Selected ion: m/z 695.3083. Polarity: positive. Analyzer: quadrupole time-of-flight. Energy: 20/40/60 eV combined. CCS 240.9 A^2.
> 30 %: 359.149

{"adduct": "[2M+Na]+", "formula": "C19H20N4O2", "rdbe": "12"}
